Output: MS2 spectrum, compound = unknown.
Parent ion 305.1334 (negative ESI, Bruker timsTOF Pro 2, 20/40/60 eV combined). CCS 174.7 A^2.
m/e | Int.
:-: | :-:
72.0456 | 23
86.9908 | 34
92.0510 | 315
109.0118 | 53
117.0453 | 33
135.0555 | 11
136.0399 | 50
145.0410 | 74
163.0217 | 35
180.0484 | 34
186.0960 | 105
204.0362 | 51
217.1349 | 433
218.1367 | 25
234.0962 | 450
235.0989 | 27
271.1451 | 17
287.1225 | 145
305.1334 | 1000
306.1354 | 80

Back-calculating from [M-H]-, 305.1334 + 1.0073 yields a neutral mass of 306.1407 Da.
10 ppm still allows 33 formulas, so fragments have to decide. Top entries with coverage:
C16H22N2O2S +1.6 ppm, 93%
C11H23ClN6S +4.4 ppm, 75%
C9H19FN8OS +6.6 ppm, 90%
Fragment-based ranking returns C16H22N2O2S; error = +1.6 ppm, RDBE = 7.
Fragment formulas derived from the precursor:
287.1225 C16H19N2OS-, loss of water (H2O)
234.0962 C13H16NOS-, loss of C3H5NO
204.0362 C10H8N2OS-, loss of C6H13O
163.0217 C9H7OS-, loss of C7H14N2O
109.0118 C6H5S-, loss of C10H16N2O2
92.0510 C6H6N-, loss of C10H15NO2S
86.9908 C3H3OS-, loss of C13H18N2O
Substructures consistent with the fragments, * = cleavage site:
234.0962 *Sc1ccccc1C(=O)NCCC1(C)CC1
109.0118 *Sc1ccccc1*
86.9908 *SC(C)C(*)=O
Pretty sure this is 2-[(1-carbamoylethyl)sulfanyl]-N-[2-(1-methylcyclopropyl)ethyl]benzamide, C16H22N2O2S, SMILES CC(Sc1ccccc1C(=O)NCCC1(C)CC1)C(N)=O.
